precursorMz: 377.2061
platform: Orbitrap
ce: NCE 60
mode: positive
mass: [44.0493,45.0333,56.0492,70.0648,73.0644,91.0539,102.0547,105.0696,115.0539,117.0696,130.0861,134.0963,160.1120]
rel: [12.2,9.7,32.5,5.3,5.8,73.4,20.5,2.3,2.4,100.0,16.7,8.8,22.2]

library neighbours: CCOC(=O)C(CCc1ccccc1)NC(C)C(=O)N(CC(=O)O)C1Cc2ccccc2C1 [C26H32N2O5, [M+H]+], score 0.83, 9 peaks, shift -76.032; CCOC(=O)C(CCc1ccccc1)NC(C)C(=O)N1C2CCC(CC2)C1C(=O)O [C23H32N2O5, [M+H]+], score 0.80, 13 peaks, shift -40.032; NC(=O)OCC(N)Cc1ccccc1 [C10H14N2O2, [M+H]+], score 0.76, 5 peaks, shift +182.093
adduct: [M+H]+
candidate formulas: C23H33ClS (-0.9 ppm), C20H28N2O5 (-2.7 ppm), C24H28N2S (+4.0 ppm); 30 CHNOPSFCl formulas within 5 ppm
formula: C20H28N2O5
fragments: 117.0696 C9H9+, 91.0539 C7H7+, 56.0492 C3H6N+
diagnostic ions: 91.0539 = benzyl/tropylium; 70.0648 = pyrrolinium (proline/pyrrolidine immonium)
class: Organic acids and derivatives > Carboxylic acids and derivatives > Amino acids, peptides, and analogues
smiles: OC(=O)C1CCCN1C(=O)C(C)NC(CCc1ccccc1)C(=O)OCC
name: enalapril
